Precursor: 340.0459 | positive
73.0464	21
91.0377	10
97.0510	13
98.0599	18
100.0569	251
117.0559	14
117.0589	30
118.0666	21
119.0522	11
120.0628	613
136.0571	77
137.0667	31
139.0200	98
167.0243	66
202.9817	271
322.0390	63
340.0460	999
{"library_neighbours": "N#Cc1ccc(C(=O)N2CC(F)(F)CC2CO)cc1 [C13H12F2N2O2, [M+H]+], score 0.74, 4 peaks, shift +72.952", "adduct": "[M+H]+", "neutral_mass": "339.0388", "formula": "C12H12F3NO5S", "precursor_ion": "C12H13F3NO5S+", "neutral_losses": "H2O (water) to 322.0390", "groups": "carboxylic acid, alcohol, sulfonamide, benzene ring, piperidine, aryl fluoride", "smiles": "O=C(O)c1ccc(S(=O)(=O)N2CCC(O)C(F)(F)C2)cc1F", "instrument": "Bruker timsTOF Pro 2", "collision_energy": "20 eV", "ccs": "167.9"}
